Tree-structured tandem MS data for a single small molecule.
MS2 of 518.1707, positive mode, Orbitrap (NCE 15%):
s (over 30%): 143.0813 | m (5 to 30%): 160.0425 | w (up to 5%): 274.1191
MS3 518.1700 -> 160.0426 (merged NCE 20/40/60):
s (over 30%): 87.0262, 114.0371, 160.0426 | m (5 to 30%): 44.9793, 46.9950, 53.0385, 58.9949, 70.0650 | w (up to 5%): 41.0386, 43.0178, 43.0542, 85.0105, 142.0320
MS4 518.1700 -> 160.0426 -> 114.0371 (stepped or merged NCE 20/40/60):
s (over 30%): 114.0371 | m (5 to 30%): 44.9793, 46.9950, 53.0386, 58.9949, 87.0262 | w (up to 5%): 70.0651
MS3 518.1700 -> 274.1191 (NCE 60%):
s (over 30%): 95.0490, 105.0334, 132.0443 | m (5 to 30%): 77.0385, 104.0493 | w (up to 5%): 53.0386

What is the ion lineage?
C23H28N5O7S+ -(C17H18N4O5)-> C6H10NO2S+ -(CH2O2)-> C5H8NS+
C23H28N5O7S+ -(C9H12N2O4S)-> C14H16N3O3+
Question: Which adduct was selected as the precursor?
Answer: [M+H]+
Question: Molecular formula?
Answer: C23H27N5O7S
Question: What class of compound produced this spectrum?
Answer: Organic acids and derivatives > Carboxylic acids and derivatives > Amino acids, peptides, and analogues
Question: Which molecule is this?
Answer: piperacillin
Question: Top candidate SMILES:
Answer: CCN1CCN(C(=O)NC(C(=O)NC2C(=O)N3C2SC(C)(C)C3C(=O)O)c2ccccc2)C(=O)C1=O
